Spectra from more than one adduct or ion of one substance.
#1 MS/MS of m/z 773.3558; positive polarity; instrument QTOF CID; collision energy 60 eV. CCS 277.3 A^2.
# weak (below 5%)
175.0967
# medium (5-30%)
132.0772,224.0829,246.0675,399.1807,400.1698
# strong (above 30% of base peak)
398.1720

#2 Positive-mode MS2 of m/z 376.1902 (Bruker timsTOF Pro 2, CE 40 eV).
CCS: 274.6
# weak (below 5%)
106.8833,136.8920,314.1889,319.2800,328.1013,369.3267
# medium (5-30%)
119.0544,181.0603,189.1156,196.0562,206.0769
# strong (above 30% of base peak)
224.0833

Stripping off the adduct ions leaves 375.1833 from 773.3558 as [2M+Na]+, 375.1829 from 376.1902 as [M+H]+.
{"formula": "C19H26ClN5O", "fragments": "from the [2M+Na]+ precursor, 398.1720 C19H26ClN5NaO+, 224.0829 C12H15ClNO+, 175.0967 C9H11N4+", "smiles": "C1CCCCC1n1nnnc1C(C)N1CCOC(c2cccc(Cl)c2)C1", "name": "2-(3-chlorophenyl)-4-[1-(1-cyclohexyl-1H-1,2,3,4-tetrazol-5-yl)ethyl]morpholine"}
